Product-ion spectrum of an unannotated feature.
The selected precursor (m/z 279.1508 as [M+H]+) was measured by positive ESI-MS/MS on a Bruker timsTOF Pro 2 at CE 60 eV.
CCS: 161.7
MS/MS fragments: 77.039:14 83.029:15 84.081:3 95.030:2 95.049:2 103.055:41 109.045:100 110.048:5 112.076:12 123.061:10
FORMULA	C15H19FN2O2
SMILES	CC1(CNC(=O)CCc2ccc(F)cc2)CCC(=O)N1
